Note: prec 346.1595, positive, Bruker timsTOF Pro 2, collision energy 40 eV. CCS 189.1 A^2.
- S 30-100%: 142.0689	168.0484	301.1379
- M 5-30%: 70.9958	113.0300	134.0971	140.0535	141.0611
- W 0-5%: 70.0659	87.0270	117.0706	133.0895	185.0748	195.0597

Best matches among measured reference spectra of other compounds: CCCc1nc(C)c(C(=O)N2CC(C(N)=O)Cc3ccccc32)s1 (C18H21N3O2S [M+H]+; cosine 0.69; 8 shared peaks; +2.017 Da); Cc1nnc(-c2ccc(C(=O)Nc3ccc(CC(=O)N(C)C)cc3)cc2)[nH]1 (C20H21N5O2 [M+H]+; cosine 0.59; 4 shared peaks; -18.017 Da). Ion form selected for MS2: [M+H]+. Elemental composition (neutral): C18H23N3O2S. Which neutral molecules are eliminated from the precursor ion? CH3NO (formamide (or NH3 + CO)) to 301.1379. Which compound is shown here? 2-[(4-methyl-2-propyl-1,3-thiazol-5-yl)formamido]-3-phenylbutanamide. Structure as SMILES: CCCc1nc(C)c(C(=O)NC(C(N)=O)C(C)c2ccccc2)s1.
